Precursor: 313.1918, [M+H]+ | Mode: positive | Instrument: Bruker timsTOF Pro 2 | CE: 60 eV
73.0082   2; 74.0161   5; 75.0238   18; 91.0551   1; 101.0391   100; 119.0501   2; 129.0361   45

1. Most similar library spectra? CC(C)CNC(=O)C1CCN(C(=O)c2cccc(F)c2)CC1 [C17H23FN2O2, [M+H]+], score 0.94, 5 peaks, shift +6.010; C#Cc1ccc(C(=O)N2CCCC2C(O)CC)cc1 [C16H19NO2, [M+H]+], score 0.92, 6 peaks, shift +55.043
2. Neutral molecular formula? C19H24N2O2
3. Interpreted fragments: 101.0391 C8H5+, 75.0238 C6H3+, 74.0161 C6H2+
4. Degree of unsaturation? 9
5. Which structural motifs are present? amide; tertiary amine; benzene ring; pyrrolidine; alkyne
6. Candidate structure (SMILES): C#Cc1ccc(C(=O)N2CC(N(C)C)C3(CCOCC3)C2)cc1
